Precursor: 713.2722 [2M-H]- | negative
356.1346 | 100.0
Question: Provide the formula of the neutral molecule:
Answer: C18H17F2N5O
Question: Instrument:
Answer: Bruker timsTOF Pro 2
Question: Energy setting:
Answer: 20/40/60 eV combined
Question: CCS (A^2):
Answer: 261.2
